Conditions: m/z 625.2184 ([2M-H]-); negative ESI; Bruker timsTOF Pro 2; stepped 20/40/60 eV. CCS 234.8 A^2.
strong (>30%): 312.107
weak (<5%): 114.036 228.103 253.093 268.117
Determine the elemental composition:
C15H17F2NO4
Elemental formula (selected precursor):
C30H33F4N2O8-
What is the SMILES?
COc1cc(C(=O)O)ccc1CCNC(=O)C1(C)CC1(F)F
